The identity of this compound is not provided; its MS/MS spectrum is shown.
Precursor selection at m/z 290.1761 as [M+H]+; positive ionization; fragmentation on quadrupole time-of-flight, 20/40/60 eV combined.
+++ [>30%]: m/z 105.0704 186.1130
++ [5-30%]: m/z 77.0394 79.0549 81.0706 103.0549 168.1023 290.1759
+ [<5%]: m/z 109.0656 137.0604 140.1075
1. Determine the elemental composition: C17H23NO3
2. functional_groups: carboxylic acid, amide, benzene ring
3. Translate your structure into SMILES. CC(c1ccccc1)N(C)C(=O)C1CCC(C(=O)O)CC1
